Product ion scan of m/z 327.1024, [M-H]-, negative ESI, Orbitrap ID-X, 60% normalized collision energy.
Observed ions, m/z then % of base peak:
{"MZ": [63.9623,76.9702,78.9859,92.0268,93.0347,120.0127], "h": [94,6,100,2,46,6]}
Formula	C14H20N2O5S
Groups	carboxylic acid; tertiary amine; sulfonamide; benzene ring; piperazine
Smiles	CS(=O)(=O)N1CCN(CCOc2cccc(C(=O)O)c2)CC1
